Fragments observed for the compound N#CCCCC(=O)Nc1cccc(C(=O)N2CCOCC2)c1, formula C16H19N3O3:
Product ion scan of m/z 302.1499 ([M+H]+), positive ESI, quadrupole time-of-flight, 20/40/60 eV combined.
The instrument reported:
215.082 1.00
302.150 0.27
145.076 0.07
96.045 0.06
92.050 0.05
187.087 0.04
133.076 0.04
233.093 0.04
159.092 0.03
132.074 0.02
118.065 0.02
147.068 0.02
Collision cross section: 169.2
